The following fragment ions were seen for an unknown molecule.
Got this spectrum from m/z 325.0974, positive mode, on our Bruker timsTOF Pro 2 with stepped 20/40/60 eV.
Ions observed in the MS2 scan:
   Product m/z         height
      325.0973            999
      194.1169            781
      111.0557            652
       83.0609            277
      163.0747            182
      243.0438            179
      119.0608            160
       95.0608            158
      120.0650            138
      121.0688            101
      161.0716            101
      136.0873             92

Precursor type [M+H]+; M(neutral) = 325.0974 - 1.0073 = 324.0901 Da.
Only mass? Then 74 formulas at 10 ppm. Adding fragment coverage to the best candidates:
C12H14FN6O2P +0.4 ppm, 96%
C10H17FN4O5S -0.8 ppm, 96%
C11H21N2O5PS -2.3 ppm, 96%
C13H16N4O4S +2.8 ppm, 100%
C8H17ClN8O2S +5.4 ppm, 100%
Rather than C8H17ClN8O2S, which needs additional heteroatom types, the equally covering C13H16N4O4S is selected (+2.8 ppm, RDBE 8).
Annotated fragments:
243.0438 C9H11N2O4S+, loss of C4H6N2
161.0716 C9H9N2O+, loss of C4H8N2O3S
136.0873 C7H10N3+, loss of C6H7NO4S
119.0608 C7H7N2+, loss of C6H10N2O4S
111.0557 C5H7N2O+, loss of C8H10N2O3S
95.0608 C5H7N2+, loss of C8H10N2O4S
83.0609 C4H7N2+, loss of C9H10N2O4S
Which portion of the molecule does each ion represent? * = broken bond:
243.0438 *C1C(NS(=O)(=O)c2ccco2)CC(=O)N1C
111.0557 *NC1CC(=O)N(C)C1*
95.0608 *C(*)c1ccnn1C
83.0609 *c1ccnn1C
Record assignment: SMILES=CN1C(=O)CC(NS(=O)(=O)c2ccco2)C1c1ccnn1C; formula=C13H16N4O4S
